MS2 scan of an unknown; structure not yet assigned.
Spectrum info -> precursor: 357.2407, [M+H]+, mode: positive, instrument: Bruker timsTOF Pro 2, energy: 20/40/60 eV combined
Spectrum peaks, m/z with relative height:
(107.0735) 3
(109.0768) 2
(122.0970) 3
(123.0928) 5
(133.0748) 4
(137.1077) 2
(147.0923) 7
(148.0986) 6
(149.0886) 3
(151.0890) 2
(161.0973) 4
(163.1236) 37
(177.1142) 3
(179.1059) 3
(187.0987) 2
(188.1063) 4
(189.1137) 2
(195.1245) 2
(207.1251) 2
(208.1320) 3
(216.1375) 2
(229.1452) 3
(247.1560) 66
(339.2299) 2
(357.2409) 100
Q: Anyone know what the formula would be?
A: C19H28N6O
Q: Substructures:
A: alcohol, aniline nitrogen, pyrrolidine, pyrazole, pyrimidine
Q: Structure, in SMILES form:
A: Cc1nn(C)c(C)c1C1CCCN1c1cc(N2CCCC2CO)ncn1
Q: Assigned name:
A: (1-{6-[2-(1,3,5-trimethyl-1H-pyrazol-4-yl)pyrrolidin-1-yl]pyrimidin-4-yl}pyrrolidin-2-yl)methanol
